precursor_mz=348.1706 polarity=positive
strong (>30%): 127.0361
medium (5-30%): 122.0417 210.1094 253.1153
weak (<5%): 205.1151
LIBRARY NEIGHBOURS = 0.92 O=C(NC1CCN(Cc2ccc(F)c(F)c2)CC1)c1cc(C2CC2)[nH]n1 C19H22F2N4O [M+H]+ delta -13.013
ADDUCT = [M+H]+
CANDIDATE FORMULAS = C16H22ClN7 (+2.3 ppm), C16H21F4N3O (+3.6 ppm), C10H23F2N5O6 (+4.8 ppm), C19H20F3N3 (+6.9 ppm); 48 CHNOPSFCl formulas within 10 ppm
FORMULA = C16H21F4N3O
PRECURSOR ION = C16H22F4N3O+
FRAGMENTS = 253.1153 C13H15F2N2O+, 210.1094 C12H14F2N+, 122.0417 C4H6F2NO+
SMILES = CN(CC(F)F)C(=O)NC1CCN(Cc2ccc(F)c(F)c2)CC1
INSTRUMENT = Bruker timsTOF Pro 2
COLLISION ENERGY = 40 eV
CCS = 175.6
